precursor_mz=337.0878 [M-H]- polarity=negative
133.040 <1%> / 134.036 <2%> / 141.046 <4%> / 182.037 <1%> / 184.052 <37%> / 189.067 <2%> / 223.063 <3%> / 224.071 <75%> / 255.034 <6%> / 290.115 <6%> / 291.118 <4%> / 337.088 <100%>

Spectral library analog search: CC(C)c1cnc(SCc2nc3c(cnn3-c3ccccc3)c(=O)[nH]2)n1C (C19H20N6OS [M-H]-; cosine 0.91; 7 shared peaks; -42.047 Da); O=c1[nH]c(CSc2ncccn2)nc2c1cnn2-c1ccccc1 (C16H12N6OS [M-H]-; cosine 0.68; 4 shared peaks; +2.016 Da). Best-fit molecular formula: C16H14N6OS. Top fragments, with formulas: 255.034 C12H7N4OS-, 224.071 C12H8N4O-, 223.063 C12H7N4O-. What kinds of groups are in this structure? thioether, benzene ring, imidazole, pyrazole, pyrimidine. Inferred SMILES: Cn1ccnc1SCc1nc2c(cnn2-c2ccccc2)c(=O)[nH]1. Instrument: Bruker timsTOF Pro 2. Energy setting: stepped 20/40/60 eV. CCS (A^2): 176.8.
